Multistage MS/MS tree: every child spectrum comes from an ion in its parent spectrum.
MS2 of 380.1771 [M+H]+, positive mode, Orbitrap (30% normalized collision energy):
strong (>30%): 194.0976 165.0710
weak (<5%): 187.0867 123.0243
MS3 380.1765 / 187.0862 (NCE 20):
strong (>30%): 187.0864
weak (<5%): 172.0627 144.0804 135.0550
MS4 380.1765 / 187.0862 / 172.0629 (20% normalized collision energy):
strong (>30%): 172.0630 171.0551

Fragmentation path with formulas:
C22H23FN3O2+, minus C11H12FNO gives C11H11N2O+, minus CH3 gives C10H8N2O+
1. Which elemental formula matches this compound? C22H22FN3O2
2. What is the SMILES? O=C(CCCN1CC=C(n2c(=O)[nH]c3ccccc32)CC1)c1ccc(F)cc1
3. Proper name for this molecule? droperidol
